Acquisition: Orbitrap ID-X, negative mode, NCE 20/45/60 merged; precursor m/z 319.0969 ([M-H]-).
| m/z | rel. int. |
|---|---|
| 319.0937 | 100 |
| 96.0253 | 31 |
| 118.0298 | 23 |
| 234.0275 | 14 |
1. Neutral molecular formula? C15H17ClN4O2
2. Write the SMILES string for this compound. CCn1ncc(C=NNC(=O)c2cc(Cl)ccc2OC)c1C
